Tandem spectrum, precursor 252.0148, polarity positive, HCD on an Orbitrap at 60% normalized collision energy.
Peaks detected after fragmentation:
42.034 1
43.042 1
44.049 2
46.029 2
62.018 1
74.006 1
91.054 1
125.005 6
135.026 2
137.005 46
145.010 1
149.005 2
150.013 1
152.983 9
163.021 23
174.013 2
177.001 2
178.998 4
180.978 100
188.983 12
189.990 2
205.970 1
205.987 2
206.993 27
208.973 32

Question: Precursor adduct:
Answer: [M+H]+
Question: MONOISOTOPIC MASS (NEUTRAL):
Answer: 251.0075
Question: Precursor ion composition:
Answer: C11H10NO2S2+
Question: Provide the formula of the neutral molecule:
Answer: C11H9NO2S2
Question: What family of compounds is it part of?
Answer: 1-benzothiophenes
Question: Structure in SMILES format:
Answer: O=C1NCCSc2c1sc1ccc(O)cc21
Question: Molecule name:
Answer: kb NB 142-70
